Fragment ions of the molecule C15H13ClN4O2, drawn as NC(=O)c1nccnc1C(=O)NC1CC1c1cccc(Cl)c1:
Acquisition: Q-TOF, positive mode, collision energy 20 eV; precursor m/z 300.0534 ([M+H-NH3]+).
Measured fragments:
[79.0286,2][C4H3N2+] [115.0549,22][C9H7+] [116.0632,16][C9H8+] [151.0314,100][C9H8Cl+]
CCS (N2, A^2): 171.3
